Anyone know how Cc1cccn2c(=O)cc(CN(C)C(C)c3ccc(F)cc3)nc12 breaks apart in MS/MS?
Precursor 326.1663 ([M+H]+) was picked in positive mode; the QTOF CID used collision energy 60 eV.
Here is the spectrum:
strong (>30%): 103.0547 [C8H7+] 123.0609 [C8H8F+] 145.0766 161.0720 [C9H9N2O+]
medium (5-30%): 77.0392 92.0500 119.0609 [C7H7N2+] 173.0713 [C10H9N2O+]
weak (<5%): 96.0451 97.0453 [C6H6F+] 102.0469 121.0450 [C8H6F+] 171.0797
